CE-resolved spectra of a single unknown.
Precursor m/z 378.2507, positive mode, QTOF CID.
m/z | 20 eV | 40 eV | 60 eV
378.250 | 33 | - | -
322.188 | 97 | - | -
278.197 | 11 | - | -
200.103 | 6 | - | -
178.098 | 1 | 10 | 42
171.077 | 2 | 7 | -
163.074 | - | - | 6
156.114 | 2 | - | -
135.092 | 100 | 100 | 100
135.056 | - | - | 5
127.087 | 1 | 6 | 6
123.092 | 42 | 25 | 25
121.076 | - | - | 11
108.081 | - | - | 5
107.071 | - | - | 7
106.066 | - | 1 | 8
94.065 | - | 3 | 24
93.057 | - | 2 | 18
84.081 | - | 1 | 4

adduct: [M+H]+
fragments: 322.188 C15H24N5O3+; 278.197 C14H24N5O+; 178.098 C9H12N3O+; 135.092 C8H11N2+; 123.092 C7H11N2+; 121.076 C7H9N2+; 94.065 C6H8N+; 93.057 C6H7N+
formula: C19H31N5O3
smiles: CN(C)c1ccc(CNC(=O)N2CCCC(NC(=O)OC(C)(C)C)C2)cn1
